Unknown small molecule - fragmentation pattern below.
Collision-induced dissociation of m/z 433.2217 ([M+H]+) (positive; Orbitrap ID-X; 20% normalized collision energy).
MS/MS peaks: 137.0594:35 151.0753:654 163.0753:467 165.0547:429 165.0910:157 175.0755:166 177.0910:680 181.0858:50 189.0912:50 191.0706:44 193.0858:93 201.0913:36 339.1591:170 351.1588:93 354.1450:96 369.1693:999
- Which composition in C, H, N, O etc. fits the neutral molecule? C24H32O7
- NPClassifier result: Shikimates and Phenylpropanoids > Lignans > Dibenzylbutane lignans
- Canonical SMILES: COCC(Cc1ccc(OC)c(OC)c1)C(COC)Cc1cc(OC)c2c(c1)OCO2
- Chemical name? Niranthin
- Isolated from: Phyllanthus niruri, Phyllanthus urinaria and others
